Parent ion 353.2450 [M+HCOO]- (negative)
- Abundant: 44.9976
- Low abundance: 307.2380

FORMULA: C18H32N2O2
FRAGMENTS: 307.2380 C18H31N2O2-
NEUTRAL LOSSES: CH2O2 (formic acid from the adduct) to 307.2380
SMILES: C1CCCCC1C(=O)NCCCCNC(=O)C1CCCCC1
INSTRUMENT: Orbitrap ID-X
COLLISION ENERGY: NCE 20
